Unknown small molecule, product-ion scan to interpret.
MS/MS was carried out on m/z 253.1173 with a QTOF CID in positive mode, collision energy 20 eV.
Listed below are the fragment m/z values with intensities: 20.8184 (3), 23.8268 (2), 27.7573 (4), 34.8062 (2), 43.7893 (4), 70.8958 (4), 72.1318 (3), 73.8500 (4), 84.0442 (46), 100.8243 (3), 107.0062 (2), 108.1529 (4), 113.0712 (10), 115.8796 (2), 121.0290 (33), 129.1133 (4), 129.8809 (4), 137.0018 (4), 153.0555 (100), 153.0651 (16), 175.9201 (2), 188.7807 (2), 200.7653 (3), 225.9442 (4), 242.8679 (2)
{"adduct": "[M+H]+", "formula": "C12H16N2O4", "rdbe": "6", "smiles": "COC(=O)c1cc(CNC(=O)N2CCC2)oc1C"}
